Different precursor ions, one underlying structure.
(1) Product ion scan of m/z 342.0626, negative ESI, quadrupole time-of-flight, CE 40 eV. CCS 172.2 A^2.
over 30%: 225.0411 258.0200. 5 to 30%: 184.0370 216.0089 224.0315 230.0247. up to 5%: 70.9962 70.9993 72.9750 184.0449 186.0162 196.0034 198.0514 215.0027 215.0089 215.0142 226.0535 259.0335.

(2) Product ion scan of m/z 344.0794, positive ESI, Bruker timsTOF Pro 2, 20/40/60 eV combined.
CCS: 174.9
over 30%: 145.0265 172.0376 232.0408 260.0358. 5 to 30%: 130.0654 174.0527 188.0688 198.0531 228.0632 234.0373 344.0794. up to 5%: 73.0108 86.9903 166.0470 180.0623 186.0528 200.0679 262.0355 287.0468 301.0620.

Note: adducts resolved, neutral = 343.0699 from 342.0626 as [M-H]-; 343.0721 from 344.0794 as [M+H]+.
Top-ranked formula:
C13H12F3N5OS
Write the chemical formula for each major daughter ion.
from the [M+H]+ precursor, 260.0358 C11H9F3NOS+, 232.0408 C10H9F3NS+, 174.0527 C8H7F3N+, 172.0376 C8H5F3N+, 145.0265 C7H4F3+
Identify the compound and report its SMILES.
Cn1nnnc1SC1CCN(c2ccc(C(F)(F)F)cc2)C1=O
